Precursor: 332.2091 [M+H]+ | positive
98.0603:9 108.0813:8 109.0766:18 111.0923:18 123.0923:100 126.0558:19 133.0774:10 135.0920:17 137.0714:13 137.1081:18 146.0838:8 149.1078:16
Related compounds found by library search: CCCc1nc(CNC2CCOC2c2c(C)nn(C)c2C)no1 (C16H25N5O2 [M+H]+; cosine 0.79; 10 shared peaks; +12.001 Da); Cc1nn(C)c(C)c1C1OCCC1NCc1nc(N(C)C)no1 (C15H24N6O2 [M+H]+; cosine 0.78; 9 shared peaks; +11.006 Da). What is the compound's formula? C17H25N5O2. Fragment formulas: 137.1081 C8H13N2+; 126.0558 C6H8NO2+; 123.0923 C7H11N2+; 111.0923 C6H11N2+; 109.0766 C6H9N2+. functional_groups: amide; imidazole; pyrazole. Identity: 4-(1H-imidazol-1-yl)-N-[(2R,3S)-2-(1,3,5-trimethyl-1H-pyrazol-4-yl)oxolan-3-yl]butanamide. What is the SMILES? Cc1nn(C)c(C)c1C1OCCC1NC(=O)CCCn1ccnc1. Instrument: Bruker timsTOF Pro 2. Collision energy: 60 eV. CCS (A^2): 170.7.
